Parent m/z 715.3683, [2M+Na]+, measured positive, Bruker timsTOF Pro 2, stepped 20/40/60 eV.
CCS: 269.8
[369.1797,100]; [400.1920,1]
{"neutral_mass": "346.1893", "formula": "C19H26N2O4", "precursor_ion": "C38H52N4NaO8+"}
